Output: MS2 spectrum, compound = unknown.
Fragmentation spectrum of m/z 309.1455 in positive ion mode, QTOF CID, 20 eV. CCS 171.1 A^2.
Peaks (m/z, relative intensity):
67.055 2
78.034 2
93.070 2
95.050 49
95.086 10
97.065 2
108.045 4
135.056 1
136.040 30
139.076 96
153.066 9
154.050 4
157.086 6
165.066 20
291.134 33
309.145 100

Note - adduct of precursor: [M+H]+. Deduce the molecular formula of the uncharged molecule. C15H20N2O5. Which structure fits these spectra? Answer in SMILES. COc1cccnc1C(=O)NCC(C(=O)O)C1CCOCC1. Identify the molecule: 3-[(3-methoxypyridin-2-yl)formamido]-2-(oxan-4-yl)propanoic acid.
